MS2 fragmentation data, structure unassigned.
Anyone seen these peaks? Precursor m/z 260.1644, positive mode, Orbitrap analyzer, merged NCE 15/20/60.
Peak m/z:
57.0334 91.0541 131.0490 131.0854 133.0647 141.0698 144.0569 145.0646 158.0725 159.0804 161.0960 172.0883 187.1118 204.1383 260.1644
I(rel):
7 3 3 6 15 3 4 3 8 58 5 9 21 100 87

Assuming [M+H]+, subtracting the adduct gives 260.1644 - 1.0073 = 259.1571 Da for the neutral.
Formula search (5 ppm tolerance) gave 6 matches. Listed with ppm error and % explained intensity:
C16H21NO2 -0.4 ppm, 100%
C6H19F2N7O2 +1.1 ppm, 27%
C11H22ClN5 +2.9 ppm, 53%
C13H22FNO3 -4.8 ppm, 3%
Discriminating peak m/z 57.0334: C16H21NO2 explains as C3H5O+; C11H22ClN5 has no candidate.
Highest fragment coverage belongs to C16H21NO2, which deviates by -0.4 ppm and has RDBE 7.
Interpretation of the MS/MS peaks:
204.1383 C13H18NO+, loss of C3H4O
187.1118 C13H15O+, loss of C3H7NO
172.0883 C12H12O+, loss of C4H10NO
159.0804 C11H11O+, loss of C5H11NO
158.0725 C11H10O+, loss of C5H12NO
133.0647 C9H9O+, loss of C7H13NO
57.0334 C3H5O+, loss of C13H17NO
Likely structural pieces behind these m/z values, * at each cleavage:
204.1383 *NCCC1CCc2ccc3c(c21)CCO3
187.1118 *CCC1CCc2ccc3c(c21)CCO3
172.0883 *CC1CCc2ccc3c(c21)CCO3
159.0804 *C1CCc2ccc3c(c21)CCO3
Which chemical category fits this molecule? Benzenoids > Indanes
We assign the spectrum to Ramelteon, formula C16H21NO2, SMILES CCC(=O)NCCC1CCc2ccc3c(c21)CCO3.
